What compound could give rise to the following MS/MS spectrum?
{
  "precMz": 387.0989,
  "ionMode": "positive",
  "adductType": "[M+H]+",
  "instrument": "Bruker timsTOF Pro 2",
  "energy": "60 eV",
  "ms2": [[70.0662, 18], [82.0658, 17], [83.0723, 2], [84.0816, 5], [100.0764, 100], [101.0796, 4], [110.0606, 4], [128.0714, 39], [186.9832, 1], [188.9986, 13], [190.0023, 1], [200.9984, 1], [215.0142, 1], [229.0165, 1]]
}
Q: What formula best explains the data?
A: C16H20Cl2N4O3
Q: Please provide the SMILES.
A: O=C(O)C1CCCN1CC(=O)N1CCN(c2ncc(Cl)cc2Cl)CC1
